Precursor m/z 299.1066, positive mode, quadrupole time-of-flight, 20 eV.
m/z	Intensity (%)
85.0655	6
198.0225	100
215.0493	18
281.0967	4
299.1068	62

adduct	[M+H]+
neutral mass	298.0987
formula	C13H18N2O4S
fragments	281.0967 C13H17N2O3S+; 215.0493 C8H11N2O3S+; 198.0225 C8H8NO3S+; 85.0655 C5H9O+
rdbe	6
smiles	CS(=O)(=O)Nc1cccc(C(=O)NCC2CCCO2)c1
